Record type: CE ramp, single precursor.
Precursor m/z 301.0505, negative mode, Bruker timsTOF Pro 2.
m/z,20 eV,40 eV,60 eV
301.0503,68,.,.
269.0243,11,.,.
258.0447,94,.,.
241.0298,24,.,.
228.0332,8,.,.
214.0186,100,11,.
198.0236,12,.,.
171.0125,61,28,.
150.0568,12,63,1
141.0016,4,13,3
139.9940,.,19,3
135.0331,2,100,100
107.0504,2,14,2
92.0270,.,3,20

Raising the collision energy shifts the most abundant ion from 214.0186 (C8H8NO4S-) to 135.0331 (C7H5NO2-).
Q: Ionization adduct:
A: [M-H]-
Q: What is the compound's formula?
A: C11H14N2O6S
Q: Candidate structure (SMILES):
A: COC(=O)CNS(=O)(=O)c1ccc(OC)c(C(N)=O)c1
